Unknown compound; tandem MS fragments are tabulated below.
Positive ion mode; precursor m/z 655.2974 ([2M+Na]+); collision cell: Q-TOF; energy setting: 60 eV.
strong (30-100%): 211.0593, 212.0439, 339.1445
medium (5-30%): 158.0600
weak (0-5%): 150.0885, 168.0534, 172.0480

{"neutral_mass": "316.1535", "formula": "C16H20N4O3", "rdbe": "9", "groups": "carboxylic acid; amide; pyridine; pyrazole", "smiles": "CC(C)C(C)(CC(=O)O)NC(=O)c1cc(-n2cccn2)ccn1"}
